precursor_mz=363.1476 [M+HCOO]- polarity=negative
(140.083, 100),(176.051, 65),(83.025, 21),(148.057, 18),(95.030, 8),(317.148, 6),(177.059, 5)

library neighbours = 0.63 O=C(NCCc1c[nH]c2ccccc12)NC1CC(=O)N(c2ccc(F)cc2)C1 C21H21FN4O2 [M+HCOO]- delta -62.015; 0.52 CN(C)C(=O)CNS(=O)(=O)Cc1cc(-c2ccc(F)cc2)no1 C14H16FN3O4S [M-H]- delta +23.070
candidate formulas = C16H19FN4O2 (+0.6 ppm), C9H24F2N6S2 (+6.9 ppm), C17H28Cl2O (-7.3 ppm); 39 CHNOPSFCl formulas within 10 ppm
formula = C16H19FN4O2
smiles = O=C(NC1CC1c1ccc(F)cc1)N1CCN2C(=O)NCC2C1
instrument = Bruker timsTOF Pro 2
collision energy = 40 eV
ccs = 187.7
